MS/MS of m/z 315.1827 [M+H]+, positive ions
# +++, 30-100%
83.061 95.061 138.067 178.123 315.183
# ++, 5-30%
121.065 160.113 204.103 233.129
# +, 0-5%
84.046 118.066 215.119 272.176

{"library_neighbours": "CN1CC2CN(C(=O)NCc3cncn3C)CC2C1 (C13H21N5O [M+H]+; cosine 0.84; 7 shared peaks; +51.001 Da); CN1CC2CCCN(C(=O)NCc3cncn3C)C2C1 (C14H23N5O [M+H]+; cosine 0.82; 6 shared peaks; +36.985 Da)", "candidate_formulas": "C10H22N10S (+1.5 ppm), C17H22N4O2 (+3.7 ppm), C12H28FN2O4P (-5.2 ppm); 26 CHNOPSFCl formulas within 10 ppm", "formula": "C17H22N4O2", "precursor_ion": "C17H23N4O2+", "fragments": "178.123 C11H16NO+; 95.061 C5H7N2+; 83.061 C4H7N2+", "smiles": "CC1CN(C(=O)NCc2cnn(C)c2)CC(c2ccccc2)O1", "instrument": "Bruker timsTOF Pro 2", "collision_energy": "20 eV", "ccs": "188.6"}
